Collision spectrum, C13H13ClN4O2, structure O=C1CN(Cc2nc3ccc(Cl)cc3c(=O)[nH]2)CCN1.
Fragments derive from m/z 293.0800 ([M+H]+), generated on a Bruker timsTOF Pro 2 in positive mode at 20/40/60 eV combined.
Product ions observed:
(85.0765, 1000)[C4H9N2+] (99.0567, 40)[C4H7N2O+] (113.0718, 572)[C5H9N2O+] (167.0331, 25) (181.0167, 215)[C8H6ClN2O+] (195.0331, 54)[C9H8ClN2O+] (222.0432, 29)[C10H9ClN3O+] (265.0859, 471)[C12H14ClN4O+] (275.0696, 24)[C13H12ClN4O+] (293.0811, 251)[C13H14ClN4O2+]
